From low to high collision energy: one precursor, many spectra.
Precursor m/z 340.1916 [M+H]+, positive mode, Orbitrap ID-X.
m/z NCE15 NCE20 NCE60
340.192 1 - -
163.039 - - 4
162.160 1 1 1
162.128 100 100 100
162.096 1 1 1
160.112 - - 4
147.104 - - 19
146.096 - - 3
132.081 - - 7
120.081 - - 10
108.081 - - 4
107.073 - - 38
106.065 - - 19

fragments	162.128 C11H16N+; 147.104 C10H13N+; 107.073 C7H9N+; 106.065 C7H8N+
formula	C21H25NO3
smiles	COC(=O)c1ccc(C(=O)CC(Nc2ccc(C)cc2)C(C)C)cc1
